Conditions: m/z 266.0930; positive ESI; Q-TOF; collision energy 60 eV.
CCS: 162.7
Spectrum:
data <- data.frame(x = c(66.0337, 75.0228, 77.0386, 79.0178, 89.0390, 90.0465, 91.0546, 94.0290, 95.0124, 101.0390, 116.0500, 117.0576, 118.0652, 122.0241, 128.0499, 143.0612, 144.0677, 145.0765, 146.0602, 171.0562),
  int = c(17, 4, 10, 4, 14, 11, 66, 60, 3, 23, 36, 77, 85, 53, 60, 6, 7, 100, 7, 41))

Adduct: [M+H]+. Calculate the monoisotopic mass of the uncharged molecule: 265.0851. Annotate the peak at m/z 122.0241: C6H4NO2+. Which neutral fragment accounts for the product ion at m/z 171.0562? C5H5NO. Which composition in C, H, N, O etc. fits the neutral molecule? C15H11N3O2. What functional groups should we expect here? amide, phenol, benzene ring, pyridine. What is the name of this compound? 6-hydroxy-N-(quinolin-3-yl)pyridine-3-carboxamide. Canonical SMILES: O=C(Nc1cnc2ccccc2c1)c1ccc(O)nc1.
